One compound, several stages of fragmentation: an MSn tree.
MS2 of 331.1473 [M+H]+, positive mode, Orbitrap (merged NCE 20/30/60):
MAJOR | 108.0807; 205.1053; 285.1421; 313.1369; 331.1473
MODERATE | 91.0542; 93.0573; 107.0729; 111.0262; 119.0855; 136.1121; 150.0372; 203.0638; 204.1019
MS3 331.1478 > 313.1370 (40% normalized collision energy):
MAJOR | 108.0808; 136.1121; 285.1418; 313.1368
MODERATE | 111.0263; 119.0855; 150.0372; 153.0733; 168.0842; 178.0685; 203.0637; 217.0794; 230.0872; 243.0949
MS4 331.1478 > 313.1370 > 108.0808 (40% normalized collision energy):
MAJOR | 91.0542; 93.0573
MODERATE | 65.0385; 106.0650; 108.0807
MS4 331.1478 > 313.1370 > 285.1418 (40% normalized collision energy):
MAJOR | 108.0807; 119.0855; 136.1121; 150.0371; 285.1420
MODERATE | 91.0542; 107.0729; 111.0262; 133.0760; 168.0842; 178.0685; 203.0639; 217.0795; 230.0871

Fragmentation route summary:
C18H23N2O2S+ -(H2O)-> C18H21N2OS+ -(C11H11NOS)-> C7H10N+
C18H23N2O2S+ -(H2O)-> C18H21N2OS+ -(CO)-> C17H21N2S+
formula	C18H22N2O2S
class	Benzene and substituted derivatives / Aniline and substituted anilines
smiles	CCCC1CC(C)(c2csc(Nc3ccc(C)cc3)n2)OC1=O
name	5-Methyl-3-propyl-5-(2-p-tolylamino-thiazol-4-yl)-dihydro-furan-2-one
